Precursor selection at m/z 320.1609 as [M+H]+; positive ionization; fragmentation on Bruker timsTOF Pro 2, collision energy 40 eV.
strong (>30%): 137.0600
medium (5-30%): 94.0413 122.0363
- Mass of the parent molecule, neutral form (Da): 319.1532
- Candidate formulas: C16H21N3O4 (+1.3 ppm), C16H24ClF2NO (+6.8 ppm), C7H20F3N9S (+6.8 ppm), C15H24F2NO2P (+7.4 ppm); 30 CHNOPSFCl formulas within 10 ppm
- Elemental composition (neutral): C16H21N3O4
- Fragment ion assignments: 137.0600 C8H9O2+
- Putative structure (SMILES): COc1ccc(CN(C)C(=O)CCCc2nc(C)no2)cc1O
